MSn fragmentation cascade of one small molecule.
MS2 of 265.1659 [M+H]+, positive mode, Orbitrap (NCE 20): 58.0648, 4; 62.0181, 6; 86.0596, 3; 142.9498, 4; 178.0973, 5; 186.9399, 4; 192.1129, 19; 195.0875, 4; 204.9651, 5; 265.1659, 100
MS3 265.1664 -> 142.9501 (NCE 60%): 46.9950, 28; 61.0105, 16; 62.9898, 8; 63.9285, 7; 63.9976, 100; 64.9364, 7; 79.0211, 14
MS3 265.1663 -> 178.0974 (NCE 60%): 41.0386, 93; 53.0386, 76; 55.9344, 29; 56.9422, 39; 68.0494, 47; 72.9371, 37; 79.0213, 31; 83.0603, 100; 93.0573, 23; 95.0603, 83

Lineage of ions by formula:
C13H21N4O2+ -(C4H9NO)-> C9H12N3O+
{"formula": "C13H20N4O2", "smiles": "CN(C)C(=O)Cn1cc(NC(=O)C2CC2(C)C)cn1"}
